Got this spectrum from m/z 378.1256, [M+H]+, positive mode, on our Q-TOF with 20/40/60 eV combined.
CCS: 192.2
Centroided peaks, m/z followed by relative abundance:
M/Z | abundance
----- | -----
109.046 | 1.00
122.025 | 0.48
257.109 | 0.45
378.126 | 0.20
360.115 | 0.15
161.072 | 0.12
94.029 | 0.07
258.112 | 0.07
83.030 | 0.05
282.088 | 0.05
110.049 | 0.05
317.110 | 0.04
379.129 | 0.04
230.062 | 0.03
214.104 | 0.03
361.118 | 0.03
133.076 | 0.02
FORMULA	C21H16FN3O3
SMILES	O=C1NCc2ccc(NC(=O)c3cccnc3OCc3ccccc3F)cc21
NAME	2-[(2-fluorophenyl)methoxy]-N-(3-oxo-2,3-dihydro-1H-isoindol-5-yl)pyridine-3-carboxamide
